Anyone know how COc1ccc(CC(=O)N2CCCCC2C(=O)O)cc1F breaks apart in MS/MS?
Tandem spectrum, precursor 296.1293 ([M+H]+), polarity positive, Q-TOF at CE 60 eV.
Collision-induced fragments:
  Peak m/z          I
    77.039         23
    84.082         87
    91.055          4
    96.038         18
   105.034         14
   109.045         10
   124.032         12
   139.056        100
